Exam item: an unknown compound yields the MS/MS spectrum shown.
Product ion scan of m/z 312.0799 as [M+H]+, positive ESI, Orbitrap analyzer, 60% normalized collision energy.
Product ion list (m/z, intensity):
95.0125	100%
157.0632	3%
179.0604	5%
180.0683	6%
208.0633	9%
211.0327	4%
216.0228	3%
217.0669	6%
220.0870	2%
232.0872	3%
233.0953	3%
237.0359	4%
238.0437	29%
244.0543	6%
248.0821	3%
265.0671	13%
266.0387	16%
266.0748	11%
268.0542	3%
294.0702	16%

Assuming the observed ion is [M+H]+, M is 312.0799 - 1.0073 = 311.0726 Da.
Candidates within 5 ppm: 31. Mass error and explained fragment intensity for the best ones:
C15H15ClFNO3 +0.6 ppm, 80%
C16H13N3O2S -0.7 ppm, 100%
C10H12F3N3O5 -0.9 ppm, 86%
C11H16F2NO5P -2.5 ppm, 81%
C13H11F2N3O4 +2.8 ppm, 72%
The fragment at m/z 232.0872 argues against C10H12F3N3O5, since only C16H13N3O2S gives a fit, namely C15H10N3+.
Most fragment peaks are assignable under C16H13N3O2S, so it is kept (-0.7 ppm, RDBE 12).
Sub-formulas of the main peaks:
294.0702 C16H12N3OS+, loss of water (H2O)
266.0748 C15H12N3S+, loss of CH2O2
266.0387 C14H8N3OS+, loss of C2H6O
265.0671 C15H11N3S+, loss of CH3O2
244.0543 C12H10N3OS+, loss of C4H4O
238.0437 C13H8N3S+, loss of C3H6O2
95.0125 C5H3O2+, loss of C11H11N3S
The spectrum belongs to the C16H13N3O2S compound O=C(Nc1ccccc1-c1cn2c(n1)SCC2)c1ccco1.
